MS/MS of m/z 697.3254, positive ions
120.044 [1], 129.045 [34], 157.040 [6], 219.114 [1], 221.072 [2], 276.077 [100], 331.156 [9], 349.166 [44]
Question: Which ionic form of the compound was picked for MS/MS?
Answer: [2M+H]+
Question: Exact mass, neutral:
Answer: 348.1586
Question: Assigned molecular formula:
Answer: C20H20N4O2
Question: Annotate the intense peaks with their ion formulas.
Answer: 349.166 C20H21N4O2+; 331.156 C20H19N4O+; 276.077 C16H10N3O2+; 157.040 C9H5N2O+; 129.045 C8H5N2+
Question: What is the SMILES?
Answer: CCN(CC)C(=O)c1cccc(NC(=O)c2cnc3ccccc3n2)c1
Question: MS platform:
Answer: Bruker timsTOF Pro 2
Question: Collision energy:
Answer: 60 eV
Question: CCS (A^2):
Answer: 258.8
